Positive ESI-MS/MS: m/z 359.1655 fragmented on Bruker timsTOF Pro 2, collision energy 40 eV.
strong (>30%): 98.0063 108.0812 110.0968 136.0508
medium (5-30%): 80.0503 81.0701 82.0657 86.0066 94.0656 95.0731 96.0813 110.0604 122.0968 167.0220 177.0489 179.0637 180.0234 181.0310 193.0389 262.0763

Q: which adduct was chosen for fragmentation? [M+H]+
Which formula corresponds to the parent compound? C17H22N6OS
Assigned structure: c1(C(=O)N(Cc2nccs2)C2CC23CCNCC3)cn(CC=C)nn1
